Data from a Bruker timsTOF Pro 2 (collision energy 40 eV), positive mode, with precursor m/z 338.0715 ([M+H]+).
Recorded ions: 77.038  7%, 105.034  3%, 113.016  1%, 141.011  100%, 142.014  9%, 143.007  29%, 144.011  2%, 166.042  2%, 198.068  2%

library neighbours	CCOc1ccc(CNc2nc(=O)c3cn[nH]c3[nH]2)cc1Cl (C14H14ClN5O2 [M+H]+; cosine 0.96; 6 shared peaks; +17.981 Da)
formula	C17H17Cl2NO2
groups	phenol; tertiary amine; benzene ring; morpholine; aryl chloride
smiles	Oc1cccc(CN2CCOC(c3ccc(Cl)cc3)C2)c1Cl
